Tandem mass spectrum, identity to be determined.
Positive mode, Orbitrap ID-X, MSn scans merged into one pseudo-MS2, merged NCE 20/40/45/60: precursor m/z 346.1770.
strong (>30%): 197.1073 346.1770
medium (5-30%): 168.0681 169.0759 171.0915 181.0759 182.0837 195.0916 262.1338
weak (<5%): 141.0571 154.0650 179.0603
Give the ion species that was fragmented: [M+H]+. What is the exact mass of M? 345.1702. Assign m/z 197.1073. C13H13N2+. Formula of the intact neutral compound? C19H19N7. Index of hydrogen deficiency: 14. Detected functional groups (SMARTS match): pyridine, piperidine, pyrimidine. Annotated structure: Cc1cc(N2CCC(c3ccc4cccnc4n3)CC2)n2ncnc2n1. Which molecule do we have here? 2-(1-{5-methyl-[1,2,4]triazolo[1,5-a]pyrimidin-7-yl}piperidin-4-yl)-1,8-naphthyridine.
